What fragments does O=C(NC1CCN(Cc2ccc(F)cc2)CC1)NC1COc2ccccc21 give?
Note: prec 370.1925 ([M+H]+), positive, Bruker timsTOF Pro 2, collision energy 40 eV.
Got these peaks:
82.0655 : 0.02 = C5H8N+; 83.0298 : 0.02; 91.0547 : 0.17 = C7H7+; 109.0455 : 1.00 = C7H6F+; 119.0497 : 0.33; 192.1190 : 0.60 = C12H15FN+; 209.1453 : 0.08 = C12H18FN2+
CCS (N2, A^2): 187.3
